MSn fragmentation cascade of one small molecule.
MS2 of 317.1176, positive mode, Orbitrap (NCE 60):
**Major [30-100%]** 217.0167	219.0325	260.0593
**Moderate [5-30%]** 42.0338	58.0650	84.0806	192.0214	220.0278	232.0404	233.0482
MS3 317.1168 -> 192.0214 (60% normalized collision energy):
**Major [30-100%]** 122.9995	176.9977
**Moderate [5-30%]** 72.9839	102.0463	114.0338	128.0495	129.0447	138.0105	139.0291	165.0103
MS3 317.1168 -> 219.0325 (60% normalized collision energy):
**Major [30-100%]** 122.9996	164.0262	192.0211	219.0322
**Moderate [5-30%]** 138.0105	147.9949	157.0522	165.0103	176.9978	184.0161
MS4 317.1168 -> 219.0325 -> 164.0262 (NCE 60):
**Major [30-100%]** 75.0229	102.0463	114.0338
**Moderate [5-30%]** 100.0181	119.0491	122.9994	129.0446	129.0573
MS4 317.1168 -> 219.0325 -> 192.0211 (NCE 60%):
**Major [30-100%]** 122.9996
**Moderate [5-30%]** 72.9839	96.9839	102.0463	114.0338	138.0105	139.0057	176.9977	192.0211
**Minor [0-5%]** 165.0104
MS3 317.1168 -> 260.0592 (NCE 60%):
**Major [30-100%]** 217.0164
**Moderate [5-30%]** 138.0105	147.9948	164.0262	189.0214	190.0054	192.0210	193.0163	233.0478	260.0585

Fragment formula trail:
C16H18ClN4O+ -(C5H10N2)-> C11H8ClN2O+ -(C2HNO)-> C9H7ClN+
C16H18ClN4O+ -(C5H10N2)-> C11H8ClN2O+ -(CHN)-> C10H7ClNO+
C16H18ClN4O+ -(C3H7N)-> C13H11ClN3O+
Adduct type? [M+H]+
State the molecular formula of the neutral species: C16H17ClN4O
Suggested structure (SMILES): CN1CCN(c2nc(C)nc3c2oc2ccc(Cl)cc23)CC1
Compound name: H4 Receptor antagonist 1
